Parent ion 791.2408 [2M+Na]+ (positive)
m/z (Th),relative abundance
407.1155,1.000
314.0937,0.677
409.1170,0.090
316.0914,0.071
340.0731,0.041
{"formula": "C19H20N4O3S", "fragments": "314.0937 C14H17N3NaO2S+", "rdbe": "12", "smiles": "c1(C)ccc(-c2nc(C(=O)N3CCC(NC(=O)c4ccc[nH]4)CC3)cs2)o1", "instrument": "Bruker timsTOF Pro 2", "collision_energy": "60 eV", "ccs": "259.0"}
